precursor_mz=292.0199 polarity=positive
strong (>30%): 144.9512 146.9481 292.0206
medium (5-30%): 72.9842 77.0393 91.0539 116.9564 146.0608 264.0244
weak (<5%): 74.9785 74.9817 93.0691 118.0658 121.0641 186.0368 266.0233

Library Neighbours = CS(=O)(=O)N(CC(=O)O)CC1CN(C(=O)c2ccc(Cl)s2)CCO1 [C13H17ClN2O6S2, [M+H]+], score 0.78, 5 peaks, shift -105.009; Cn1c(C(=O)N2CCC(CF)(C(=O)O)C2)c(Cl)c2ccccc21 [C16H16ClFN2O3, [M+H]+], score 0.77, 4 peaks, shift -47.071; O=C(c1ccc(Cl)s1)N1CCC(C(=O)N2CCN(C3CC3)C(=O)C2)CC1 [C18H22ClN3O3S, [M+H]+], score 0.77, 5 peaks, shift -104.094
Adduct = [M+H-H2O]+
Neutral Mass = 309.0226
Candidate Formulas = C7H12ClN7OS2 (-0.5 ppm), C14H12ClNO3S (+1.8 ppm), C10H10F2NO6P (+5.9 ppm); 75 CHNOPSFCl formulas within 10 ppm
Formula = C14H12ClNO3S
Groups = carboxylic acid, amide, benzene ring, thiophene, aryl chloride
Smiles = Cc1cc(NC(=O)c2ccc(Cl)s2)cc(C(=O)O)c1C
Name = 5-(5-chlorothiophene-2-amido)-2,3-dimethylbenzoic acid
Instrument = Bruker timsTOF Pro 2
Collision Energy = stepped 20/40/60 eV
Ccs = 166.5
